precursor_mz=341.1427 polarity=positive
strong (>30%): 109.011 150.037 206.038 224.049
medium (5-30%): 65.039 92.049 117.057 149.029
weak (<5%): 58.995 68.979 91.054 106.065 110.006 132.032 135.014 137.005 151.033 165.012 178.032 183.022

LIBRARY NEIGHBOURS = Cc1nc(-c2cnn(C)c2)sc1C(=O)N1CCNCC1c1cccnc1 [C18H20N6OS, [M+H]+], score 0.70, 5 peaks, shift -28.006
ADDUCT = [M+H]+
NEUTRAL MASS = 340.1358
CANDIDATE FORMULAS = C10H24N6O3S2 (+0.9 ppm), C18H20N4OS (-1.1 ppm), C12H22ClF5N2O (+3.9 ppm); 29 CHNOPSFCl formulas within 5 ppm
FORMULA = C18H20N4OS
SMILES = Cc1nc(C)c(-c2cc(C(=O)NCCCc3ccccc3)n[nH]2)s1
INSTRUMENT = Orbitrap ID-X
COLLISION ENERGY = 60% (normalized)
